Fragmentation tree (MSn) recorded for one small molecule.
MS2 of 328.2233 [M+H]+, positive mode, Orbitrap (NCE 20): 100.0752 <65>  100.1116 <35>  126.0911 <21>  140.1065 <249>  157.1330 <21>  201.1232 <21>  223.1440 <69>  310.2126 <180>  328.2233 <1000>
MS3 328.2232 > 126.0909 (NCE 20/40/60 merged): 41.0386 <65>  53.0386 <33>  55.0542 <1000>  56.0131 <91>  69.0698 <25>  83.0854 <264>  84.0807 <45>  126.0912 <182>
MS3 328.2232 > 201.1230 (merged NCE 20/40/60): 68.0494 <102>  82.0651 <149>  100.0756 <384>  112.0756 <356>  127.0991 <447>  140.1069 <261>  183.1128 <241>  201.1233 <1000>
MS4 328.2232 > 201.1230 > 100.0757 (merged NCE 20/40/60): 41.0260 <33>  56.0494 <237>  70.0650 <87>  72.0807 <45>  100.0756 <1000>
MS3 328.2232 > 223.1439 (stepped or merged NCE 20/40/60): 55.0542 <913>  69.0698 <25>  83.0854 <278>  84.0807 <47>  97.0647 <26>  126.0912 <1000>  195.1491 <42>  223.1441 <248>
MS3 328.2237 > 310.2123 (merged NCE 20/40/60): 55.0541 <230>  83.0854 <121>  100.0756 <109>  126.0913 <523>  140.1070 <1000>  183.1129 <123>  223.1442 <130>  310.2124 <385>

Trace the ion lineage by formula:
C16H30N3O4+ -(C9H18N2O3)-> C7H12NO+
C16H30N3O4+ -(C7H13NO)-> C9H17N2O3+ -(C4H7NO2)-> C5H10NO+
C16H30N3O4+ -(C4H11NO2)-> C12H19N2O2+
C16H30N3O4+ -(H2O)-> C16H28N3O3+
Formula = C16H29N3O4
Smiles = O1CCN(CC(C)(O)CNC(=O)C(=O)N2CCC(C)CC2)CC1
